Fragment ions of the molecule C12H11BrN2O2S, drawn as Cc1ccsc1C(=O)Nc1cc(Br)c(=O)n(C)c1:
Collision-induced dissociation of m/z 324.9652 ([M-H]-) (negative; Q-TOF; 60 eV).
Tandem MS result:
# major
78.9194 [Br-] 97.0124 [C5H5S-]
# moderate
70.9956 183.9268 [C5HBrN2O-]
# minor
96.0033 [C5H4S-]
